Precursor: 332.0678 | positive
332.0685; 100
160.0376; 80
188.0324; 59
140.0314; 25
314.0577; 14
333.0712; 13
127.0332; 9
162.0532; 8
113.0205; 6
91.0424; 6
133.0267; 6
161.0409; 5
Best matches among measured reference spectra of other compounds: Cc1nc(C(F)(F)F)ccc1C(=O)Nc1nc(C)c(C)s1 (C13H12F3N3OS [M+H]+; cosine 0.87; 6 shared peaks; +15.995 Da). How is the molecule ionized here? [M+H]+. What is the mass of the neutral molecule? 331.0602. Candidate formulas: C13H12F3N3O2S (+0.9 ppm), C21H8F3N (-1.1 ppm), C12H11F2N3O6 (-3.2 ppm), C23H9NO2 (-8.5 ppm); 83 CHNOPSFCl formulas within 10 ppm. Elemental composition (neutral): C13H12F3N3O2S. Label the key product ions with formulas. 314.0577 C13H11F3N3OS+, 188.0324 C8H5F3NO+, 162.0532 C7H7F3N+, 160.0376 C7H5F3N+. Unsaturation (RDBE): 8. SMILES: Cc1ncc(C(F)(F)F)cc1C(=O)Nc1nc(CCO)cs1. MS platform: Bruker timsTOF Pro 2. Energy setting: stepped 20/40/60 eV. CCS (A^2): 173.8.
